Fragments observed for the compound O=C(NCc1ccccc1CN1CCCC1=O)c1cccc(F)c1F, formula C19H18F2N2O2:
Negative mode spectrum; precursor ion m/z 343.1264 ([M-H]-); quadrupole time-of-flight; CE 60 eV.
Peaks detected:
over 30%:
73.009 93.015 113.020
5 to 30%:
84.045
CCS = 179.4
